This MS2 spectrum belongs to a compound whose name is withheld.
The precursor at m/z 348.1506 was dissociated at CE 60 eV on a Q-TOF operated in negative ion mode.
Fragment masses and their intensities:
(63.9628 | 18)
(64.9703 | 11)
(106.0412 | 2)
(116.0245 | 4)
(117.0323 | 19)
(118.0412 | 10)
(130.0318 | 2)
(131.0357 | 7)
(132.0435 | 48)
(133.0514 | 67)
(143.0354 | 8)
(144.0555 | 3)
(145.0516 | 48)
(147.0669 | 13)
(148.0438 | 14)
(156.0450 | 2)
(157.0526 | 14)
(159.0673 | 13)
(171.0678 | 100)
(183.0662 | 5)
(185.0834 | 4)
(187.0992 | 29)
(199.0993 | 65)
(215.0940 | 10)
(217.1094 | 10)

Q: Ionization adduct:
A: [M-H]-
Q: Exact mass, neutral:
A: 349.1572
Q: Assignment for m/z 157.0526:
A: C8H5N4-
Q: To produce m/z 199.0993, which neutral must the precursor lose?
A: C5H11NO2S
Q: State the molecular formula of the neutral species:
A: C16H23N5O2S
Q: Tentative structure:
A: O=S(=O)(NC1CCCC1)C1CCCN(c2nccc3nc[nH]c23)C1
